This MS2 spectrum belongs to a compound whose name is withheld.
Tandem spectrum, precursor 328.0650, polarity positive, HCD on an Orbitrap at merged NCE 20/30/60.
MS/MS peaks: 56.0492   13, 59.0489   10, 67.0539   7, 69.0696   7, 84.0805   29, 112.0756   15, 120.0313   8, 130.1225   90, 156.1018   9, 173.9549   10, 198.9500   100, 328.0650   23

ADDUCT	[M+H]+
FORMULA	C13H18BrN3O2
SMILES	CCOCC1CCN(C(=O)Nc2ccncc2Br)C1
